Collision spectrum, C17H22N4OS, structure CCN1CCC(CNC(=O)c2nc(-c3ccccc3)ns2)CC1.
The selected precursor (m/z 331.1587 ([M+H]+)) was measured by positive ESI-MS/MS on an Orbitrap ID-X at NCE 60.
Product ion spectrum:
| m/z | I(rel) | Ion |
| :-: | :-: | :-: |
| 58.065 | 9 | C3H8N+ |
| 69.070 | 4 | C5H9+ |
| 72.080 | 17 | C4H10N+ |
| 81.070 | 3 | C6H9+ |
| 84.080 | 7 | C5H10N+ |
| 96.081 | 2 | C6H10N+ |
| 98.096 | 6 | C6H12N+ |
| 124.112 | 5 | C8H14N+ |
| 126.128 | 42 | C8H16N+ |
| 136.021 | 8 |  |
| 163.032 | 12 | C8H7N2S+ |
| 169.134 | 100 | C9H17N2O+ |
